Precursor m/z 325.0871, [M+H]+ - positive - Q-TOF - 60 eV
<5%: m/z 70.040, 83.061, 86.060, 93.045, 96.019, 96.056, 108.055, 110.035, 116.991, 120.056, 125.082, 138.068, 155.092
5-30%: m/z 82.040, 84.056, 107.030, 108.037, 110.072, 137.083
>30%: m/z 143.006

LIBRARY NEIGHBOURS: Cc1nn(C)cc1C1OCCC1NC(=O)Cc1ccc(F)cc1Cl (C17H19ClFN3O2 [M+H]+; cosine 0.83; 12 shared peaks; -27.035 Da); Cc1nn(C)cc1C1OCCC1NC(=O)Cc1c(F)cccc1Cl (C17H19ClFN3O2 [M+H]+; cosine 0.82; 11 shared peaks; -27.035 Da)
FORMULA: C14H14ClFN4O2
SMILES: O=C(Cc1c(F)cccc1Cl)NC1CCOC1c1ncn[nH]1
NAME: 2-(2-chloro-6-fluorophenyl)-N-[(2R,3S)-2-(1H-1,2,4-triazol-5-yl)oxolan-3-yl]acetamide
